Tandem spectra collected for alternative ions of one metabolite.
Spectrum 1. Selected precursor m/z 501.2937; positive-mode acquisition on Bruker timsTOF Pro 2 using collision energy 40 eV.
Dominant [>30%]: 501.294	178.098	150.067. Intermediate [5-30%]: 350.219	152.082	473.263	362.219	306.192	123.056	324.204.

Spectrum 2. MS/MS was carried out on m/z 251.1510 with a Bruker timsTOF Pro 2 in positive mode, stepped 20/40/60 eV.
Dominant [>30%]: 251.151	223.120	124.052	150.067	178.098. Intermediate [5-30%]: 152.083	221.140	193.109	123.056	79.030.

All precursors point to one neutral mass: 250.1432 from 501.2937 as [2M+H]+, 250.1437 from 251.1510 as [M+H]+.
1. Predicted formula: C12H18N4O2
2. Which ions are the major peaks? from the [M+H]+ precursor, 223.120 C10H15N4O2+, 178.098 C9H12N3O+, 152.083 C7H10N3O+, 150.067 C7H8N3O+, 124.052 C5H6N3O+
3. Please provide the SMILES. CCOc1cc(N2CC(NC3COC3)C2)ncn1
